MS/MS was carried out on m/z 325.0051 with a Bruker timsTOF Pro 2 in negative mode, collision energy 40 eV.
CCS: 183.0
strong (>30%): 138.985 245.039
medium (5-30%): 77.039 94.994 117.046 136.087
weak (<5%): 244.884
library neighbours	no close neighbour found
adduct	[M-H]-
neutral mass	326.0128
candidate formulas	C13H11ClN2O4S (-1.3 ppm), C9H12ClF4O4P (+7.9 ppm), C8H9Cl2FN6O3 (+8.1 ppm), C12H11F4O2PS (-9.1 ppm); 112 CHNOPSFCl formulas within 10 ppm
formula	C13H11ClN2O4S
precursor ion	C13H10ClN2O4S-
groups	carboxylic acid, sulfonamide, benzene ring, pyridine, aryl chloride
smiles	O=C(O)c1cc(S(=O)(=O)NCc2ccccn2)ccc1Cl
